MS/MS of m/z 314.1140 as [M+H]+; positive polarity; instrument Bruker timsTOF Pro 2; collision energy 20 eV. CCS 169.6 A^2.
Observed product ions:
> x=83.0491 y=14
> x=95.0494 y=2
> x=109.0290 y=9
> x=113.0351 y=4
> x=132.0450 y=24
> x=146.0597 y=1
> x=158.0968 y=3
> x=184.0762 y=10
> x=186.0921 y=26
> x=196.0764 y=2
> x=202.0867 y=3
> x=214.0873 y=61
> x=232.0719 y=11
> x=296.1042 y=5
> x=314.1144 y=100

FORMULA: C16H15N3O4
SMILES: Cc1ccoc1C(=O)Nc1cccc(CN2C(=O)CNC2=O)c1
